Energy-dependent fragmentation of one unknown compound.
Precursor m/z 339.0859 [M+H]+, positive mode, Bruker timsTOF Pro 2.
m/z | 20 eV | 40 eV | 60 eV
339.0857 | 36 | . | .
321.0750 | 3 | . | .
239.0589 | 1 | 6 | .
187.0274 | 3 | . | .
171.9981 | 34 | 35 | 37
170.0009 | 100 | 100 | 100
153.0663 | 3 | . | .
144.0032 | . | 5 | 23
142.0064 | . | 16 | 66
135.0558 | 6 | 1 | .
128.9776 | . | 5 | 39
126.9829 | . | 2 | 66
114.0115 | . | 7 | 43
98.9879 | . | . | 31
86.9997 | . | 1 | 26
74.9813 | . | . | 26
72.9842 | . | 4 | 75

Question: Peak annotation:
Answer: 170.0009 C7H5ClNO2+; 142.0064 C6H5ClNO+; 114.0115 C5H5ClN+; 98.9879 C4H2ClN+
Question: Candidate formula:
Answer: C14H15ClN4O4
Question: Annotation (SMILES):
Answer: O(C)c1ncc(C(=O)NC2COCC2Oc2cn[nH]c2)cc1Cl
